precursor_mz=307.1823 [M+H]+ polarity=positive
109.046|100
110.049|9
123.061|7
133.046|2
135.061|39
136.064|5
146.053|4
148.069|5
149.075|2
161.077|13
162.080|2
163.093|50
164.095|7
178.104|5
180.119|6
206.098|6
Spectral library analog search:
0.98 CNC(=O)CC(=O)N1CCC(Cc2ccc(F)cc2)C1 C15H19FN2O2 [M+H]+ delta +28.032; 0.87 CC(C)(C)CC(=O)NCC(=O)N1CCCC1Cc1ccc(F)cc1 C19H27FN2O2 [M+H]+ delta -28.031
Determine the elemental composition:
C17H23FN2O2
Identify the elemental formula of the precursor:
C17H24FN2O2+
Write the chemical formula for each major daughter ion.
163.093 C11H12F+, 161.077 C11H10F+, 135.061 C9H8F+, 123.061 C8H8F+, 109.046 C7H6F+
Name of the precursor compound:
3-[(4-fluorophenyl)methyl]-N-[(oxolan-2-yl)methyl]pyrrolidine-1-carboxamide
Propose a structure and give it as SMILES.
c1cc(F)ccc1CC1CCN(C(=O)NCC2CCCO2)C1
Instrument:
Bruker timsTOF Pro 2
Collision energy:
40 eV
Collision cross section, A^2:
175.2
